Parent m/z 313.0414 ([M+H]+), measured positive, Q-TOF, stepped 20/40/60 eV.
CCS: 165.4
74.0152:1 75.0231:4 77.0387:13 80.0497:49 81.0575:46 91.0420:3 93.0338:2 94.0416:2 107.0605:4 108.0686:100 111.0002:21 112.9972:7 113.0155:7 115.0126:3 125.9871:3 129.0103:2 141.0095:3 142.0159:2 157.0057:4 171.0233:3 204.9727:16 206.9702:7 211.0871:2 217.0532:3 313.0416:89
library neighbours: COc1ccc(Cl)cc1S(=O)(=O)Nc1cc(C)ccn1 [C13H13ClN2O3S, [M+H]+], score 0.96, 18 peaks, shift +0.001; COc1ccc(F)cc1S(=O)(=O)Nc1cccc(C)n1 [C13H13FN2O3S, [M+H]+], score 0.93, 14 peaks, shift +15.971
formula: C13H13ClN2O3S
precursor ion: C13H14ClN2O3S+
diagnostic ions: 77.0387 = phenyl
smiles: COc1ccc(Cl)cc1S(=O)(=O)Nc1cccc(C)n1
